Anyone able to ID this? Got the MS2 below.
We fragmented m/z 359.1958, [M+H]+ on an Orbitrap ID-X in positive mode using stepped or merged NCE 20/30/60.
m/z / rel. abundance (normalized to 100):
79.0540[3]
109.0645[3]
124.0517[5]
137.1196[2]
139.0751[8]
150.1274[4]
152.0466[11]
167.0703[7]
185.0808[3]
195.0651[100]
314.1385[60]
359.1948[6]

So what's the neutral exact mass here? 358.1893. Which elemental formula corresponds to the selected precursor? C20H27N2O4+. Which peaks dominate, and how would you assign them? 314.1385 C18H20NO4+, 195.0651 C10H11O4+, 167.0703 C9H11O3+, 152.0466 C8H8O3+, 139.0751 C8H11O2+. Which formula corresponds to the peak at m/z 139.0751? C8H11O2+. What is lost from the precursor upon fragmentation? C2H7N (dimethylamine or ethylamine) to 314.1385. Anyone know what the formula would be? C20H26N2O4. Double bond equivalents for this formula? 9. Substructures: amide, methoxy, tertiary amine, benzene ring. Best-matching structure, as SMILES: COc1cc(C(=O)NCC(c2ccccc2)N(C)C)cc(OC)c1OC.
